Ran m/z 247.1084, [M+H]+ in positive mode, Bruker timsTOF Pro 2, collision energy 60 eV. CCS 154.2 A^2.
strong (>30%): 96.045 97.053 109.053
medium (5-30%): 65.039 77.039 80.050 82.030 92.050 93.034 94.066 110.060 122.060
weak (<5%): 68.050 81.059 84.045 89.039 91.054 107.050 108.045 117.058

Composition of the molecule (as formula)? C13H14N2O3. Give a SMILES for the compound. CC(=O)Nc1ccc(OCc2ncc(C)o2)cc1. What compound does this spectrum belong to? N-{4-[(5-methyl-1,3-oxazol-2-yl)methoxy]phenyl}acetamide.
